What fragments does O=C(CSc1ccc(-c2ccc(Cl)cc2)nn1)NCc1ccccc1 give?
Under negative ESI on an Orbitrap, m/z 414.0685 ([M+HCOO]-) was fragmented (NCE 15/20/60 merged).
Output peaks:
44.9976[100]; 368.0619[88] C19H15ClN3OS-; 235.0090[86]; 201.0214[29]; 220.9934[7]; 205.9953[7]; 207.0028[7] C12H3N2S-; 175.0310[4]; 199.0322[3]; 294.0788[3]; 165.0452[2]; 189.0368[2]; 171.0261[2]
